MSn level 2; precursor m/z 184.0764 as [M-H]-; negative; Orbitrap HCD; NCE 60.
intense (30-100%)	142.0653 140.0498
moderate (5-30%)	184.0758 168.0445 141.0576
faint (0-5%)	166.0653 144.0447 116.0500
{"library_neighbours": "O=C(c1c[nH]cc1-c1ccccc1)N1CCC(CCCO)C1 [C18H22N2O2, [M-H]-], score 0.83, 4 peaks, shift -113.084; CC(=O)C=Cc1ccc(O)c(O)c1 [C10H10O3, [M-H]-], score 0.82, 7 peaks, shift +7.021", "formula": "C12H11NO", "neutral_losses": "H2O (water) to 166.0653", "groups": "ketone; benzene ring; indole", "smiles": "CC(=O)C=Cc1c[nH]c2ccccc12"}
